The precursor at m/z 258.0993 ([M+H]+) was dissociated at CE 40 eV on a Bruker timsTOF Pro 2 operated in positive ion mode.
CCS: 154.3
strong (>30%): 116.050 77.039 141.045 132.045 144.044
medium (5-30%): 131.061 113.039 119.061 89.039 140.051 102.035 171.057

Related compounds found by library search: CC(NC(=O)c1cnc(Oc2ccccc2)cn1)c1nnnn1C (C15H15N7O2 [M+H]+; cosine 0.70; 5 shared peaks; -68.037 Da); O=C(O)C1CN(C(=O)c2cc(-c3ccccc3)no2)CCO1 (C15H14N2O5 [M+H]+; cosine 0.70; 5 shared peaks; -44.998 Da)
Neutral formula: C12H11N5O2
Peak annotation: 77.039 C6H5+
Is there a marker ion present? 77.039 = phenyl
Structure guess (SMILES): O=c1c2cnn(-c3ccccc3)c2nnn1CCO
